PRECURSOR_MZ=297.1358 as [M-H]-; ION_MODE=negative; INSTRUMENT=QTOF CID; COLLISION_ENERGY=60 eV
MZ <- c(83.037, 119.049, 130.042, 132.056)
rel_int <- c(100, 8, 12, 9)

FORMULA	C16H18N4O2
PRECURSOR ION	C16H17N4O2-
FRAGMENTS	119.049 C8H7O-, 83.037 C2H3N4-
SMILES	CC1(C(=O)Nc2nncn2C2CC2)CCOc2ccccc21
